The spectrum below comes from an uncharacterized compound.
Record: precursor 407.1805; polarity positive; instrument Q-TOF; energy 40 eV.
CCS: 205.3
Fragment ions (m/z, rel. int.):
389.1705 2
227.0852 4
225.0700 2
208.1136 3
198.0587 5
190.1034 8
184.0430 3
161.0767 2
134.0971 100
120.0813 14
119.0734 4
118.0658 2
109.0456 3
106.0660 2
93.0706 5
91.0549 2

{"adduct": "[M+H]+", "formula": "C21H27FN2O3S", "smiles": "Cc1ccc(S(=O)(=O)N2CCC(O)(Cc3ccccc3F)CC2)cc1N(C)C"}
